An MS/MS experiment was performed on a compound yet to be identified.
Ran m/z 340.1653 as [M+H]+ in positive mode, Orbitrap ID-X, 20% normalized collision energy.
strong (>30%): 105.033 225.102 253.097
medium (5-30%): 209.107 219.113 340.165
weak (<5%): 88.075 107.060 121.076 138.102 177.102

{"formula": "C19H21N3O3", "smiles": "O=C(NC(Cc1cccnc1)C(=O)NC1CCOC1)c1ccccc1"}
